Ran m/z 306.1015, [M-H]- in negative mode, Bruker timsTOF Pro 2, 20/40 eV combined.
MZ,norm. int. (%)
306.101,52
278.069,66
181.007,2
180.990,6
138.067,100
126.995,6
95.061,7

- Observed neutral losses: C2H4 (ethylene) to 278.069
- Neutral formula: C15H18ClN3O2
- Identify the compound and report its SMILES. CCOc1cc(Cl)ccc1CNC(=O)c1cc(C)nn1C
